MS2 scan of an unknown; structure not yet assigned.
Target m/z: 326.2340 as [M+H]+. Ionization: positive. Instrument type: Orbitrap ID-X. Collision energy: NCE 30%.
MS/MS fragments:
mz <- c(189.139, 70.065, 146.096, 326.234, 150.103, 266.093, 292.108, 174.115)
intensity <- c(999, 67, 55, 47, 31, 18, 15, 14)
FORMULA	C19H27N5
SMILES	Cc1ccccc1N1CCN(CCc2nnc3n2CCCC3)CC1
NAME	Dapiprazole
